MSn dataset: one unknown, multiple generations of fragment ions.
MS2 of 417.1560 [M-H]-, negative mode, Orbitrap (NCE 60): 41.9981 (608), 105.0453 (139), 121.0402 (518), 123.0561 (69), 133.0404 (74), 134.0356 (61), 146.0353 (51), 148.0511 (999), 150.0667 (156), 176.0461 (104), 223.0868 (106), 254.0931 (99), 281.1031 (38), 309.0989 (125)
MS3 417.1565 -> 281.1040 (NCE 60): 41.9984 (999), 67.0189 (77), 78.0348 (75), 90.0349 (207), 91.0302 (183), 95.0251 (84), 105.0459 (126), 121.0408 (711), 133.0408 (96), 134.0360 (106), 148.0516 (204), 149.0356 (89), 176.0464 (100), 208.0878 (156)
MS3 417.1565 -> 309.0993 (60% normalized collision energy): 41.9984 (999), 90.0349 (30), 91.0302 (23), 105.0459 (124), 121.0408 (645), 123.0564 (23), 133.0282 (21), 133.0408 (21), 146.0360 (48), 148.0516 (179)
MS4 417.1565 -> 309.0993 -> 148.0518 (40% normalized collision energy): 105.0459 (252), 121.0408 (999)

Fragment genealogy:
C23H21N4O4- -(C8H8O2)-> C15H13N4O2-
C23H21N4O4- -(C7H8O)-> C16H13N4O3- -(C9H7NO2)-> C7H6N3O-
Chemical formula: C23H22N4O4. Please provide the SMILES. O=C(NCc1ccc(C(=O)N2CCc3c(nc[nH]c3=O)C2)cc1)OCc1ccccc1.
